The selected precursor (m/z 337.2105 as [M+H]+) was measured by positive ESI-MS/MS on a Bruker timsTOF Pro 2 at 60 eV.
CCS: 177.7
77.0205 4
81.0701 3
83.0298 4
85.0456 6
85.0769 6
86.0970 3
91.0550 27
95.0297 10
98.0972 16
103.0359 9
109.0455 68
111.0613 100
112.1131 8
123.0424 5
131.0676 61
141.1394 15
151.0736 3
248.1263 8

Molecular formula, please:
C16H27F3N2O2
Tentative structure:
CC(C)(O)CN1CCN(C(=O)C2CCCCC2C(F)(F)F)CC1
